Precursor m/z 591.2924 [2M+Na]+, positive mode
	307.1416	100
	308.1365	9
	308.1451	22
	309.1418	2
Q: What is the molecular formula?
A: C17H20N2O2
Q: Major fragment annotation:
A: 307.1416 C17H20N2NaO2+
Q: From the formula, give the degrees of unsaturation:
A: 9
Q: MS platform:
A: Bruker timsTOF Pro 2
Q: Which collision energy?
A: 40 eV
Q: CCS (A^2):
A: 235.6
